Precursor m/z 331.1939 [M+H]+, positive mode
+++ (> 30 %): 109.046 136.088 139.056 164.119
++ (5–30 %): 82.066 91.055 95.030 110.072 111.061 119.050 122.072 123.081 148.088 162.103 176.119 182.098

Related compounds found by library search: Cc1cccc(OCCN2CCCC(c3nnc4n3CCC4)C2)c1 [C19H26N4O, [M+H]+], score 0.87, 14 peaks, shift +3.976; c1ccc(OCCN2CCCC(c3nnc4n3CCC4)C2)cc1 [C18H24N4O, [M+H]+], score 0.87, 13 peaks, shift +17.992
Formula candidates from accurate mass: C18H23FN4O (+3.1 ppm), C18H31FS2 (+4.5 ppm), C9H27ClN8O3 (-8.6 ppm); 28 CHNOPSFCl formulas within 10 ppm
What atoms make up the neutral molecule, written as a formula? C18H23FN4O
Rings/DBs: 9
Compound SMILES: Fc1cccc(OCCN2CCCC(c3nnc4n3CCC4)C2)c1
Which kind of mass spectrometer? Bruker timsTOF Pro 2
Energy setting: 60 eV
CCS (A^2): 179.3
